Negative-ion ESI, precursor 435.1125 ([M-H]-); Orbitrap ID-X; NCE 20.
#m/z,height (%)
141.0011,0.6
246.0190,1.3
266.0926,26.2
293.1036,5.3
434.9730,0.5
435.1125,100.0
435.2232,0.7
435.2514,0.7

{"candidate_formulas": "C13H26ClFN4O7S (+0.7 ppm), C18H25FO9S (-1.3 ppm), C22H20N4O4S (-1.7 ppm); 137 CHNOPSFCl formulas within 5 ppm", "formula": "C22H20N4O4S", "smiles": "COc1ccc(-c2cc3nc4c(c(=O)n3[nH]2)CN(S(=O)(=O)c2ccccc2)CC4)cc1"}
